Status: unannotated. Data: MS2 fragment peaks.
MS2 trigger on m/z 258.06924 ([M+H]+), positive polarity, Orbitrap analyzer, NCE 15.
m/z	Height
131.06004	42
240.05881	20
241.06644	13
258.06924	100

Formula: C13H11N3OS
Smiles: c1ccc2[nH]c(CC(=NO)c3cccs3)nc2c1
